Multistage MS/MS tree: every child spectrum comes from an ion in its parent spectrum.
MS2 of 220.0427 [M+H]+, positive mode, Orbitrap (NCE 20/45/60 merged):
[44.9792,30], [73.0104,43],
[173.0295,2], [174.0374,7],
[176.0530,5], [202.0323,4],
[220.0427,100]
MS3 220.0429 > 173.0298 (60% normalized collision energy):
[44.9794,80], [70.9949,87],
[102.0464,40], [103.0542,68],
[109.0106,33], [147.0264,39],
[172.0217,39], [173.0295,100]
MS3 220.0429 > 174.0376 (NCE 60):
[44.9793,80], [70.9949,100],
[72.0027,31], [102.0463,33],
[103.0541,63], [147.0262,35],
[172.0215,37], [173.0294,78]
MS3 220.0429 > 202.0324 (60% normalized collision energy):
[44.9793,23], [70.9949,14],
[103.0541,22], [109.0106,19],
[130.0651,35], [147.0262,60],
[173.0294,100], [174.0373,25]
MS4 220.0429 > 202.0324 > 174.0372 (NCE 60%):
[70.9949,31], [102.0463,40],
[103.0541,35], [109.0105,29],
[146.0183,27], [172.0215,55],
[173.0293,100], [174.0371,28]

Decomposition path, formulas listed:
C11H10NO2S+ -(CH3O2)-> C10H7NS+
C11H10NO2S+ -(CH2O2)-> C10H8NS+
C11H10NO2S+ -(H2O)-> C11H8NOS+ -(CO)-> C10H8NS+
Molecular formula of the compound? C11H9NO2S. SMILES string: c1(C(=O)O)cccc(-c2ncc(C)s2)c1.
